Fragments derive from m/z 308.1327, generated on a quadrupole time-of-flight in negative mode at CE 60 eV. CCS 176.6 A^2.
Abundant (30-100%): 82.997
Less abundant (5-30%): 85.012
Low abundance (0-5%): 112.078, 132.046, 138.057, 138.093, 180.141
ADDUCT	[M-H]-
FORMULA	C16H23NO3S
RDBE	6
GROUPS	carboxylic acid, amide, thiophene
SMILES	CC(C)CC(NC(=O)C1CCC(C(=O)O)C1)c1cccs1
NAME	rac-(1R,3S)-3-{[3-methyl-1-(thiophen-2-yl)butyl]carbamoyl}cyclopentane-1-carboxylic acid
